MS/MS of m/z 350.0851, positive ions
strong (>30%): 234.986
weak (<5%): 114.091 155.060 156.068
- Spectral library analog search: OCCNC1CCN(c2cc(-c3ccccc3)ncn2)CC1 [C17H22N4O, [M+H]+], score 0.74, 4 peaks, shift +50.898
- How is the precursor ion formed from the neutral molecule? [M+H]+
- Neutral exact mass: 349.0790
- Deduce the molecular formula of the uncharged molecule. C16H20BrN3O
- Fragment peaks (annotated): 234.986 C10H8BrN2+; 156.068 C10H8N2+
- Structural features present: alcohol, tertiary amine, benzene ring, pyrrolidine, pyrazole, aryl bromide
- Translate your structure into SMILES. CCC1CN(Cc2cnn(-c3ccc(Br)cc3)c2)CC1O
- Which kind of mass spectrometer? Orbitrap ID-X
- CE: 30% (normalized)
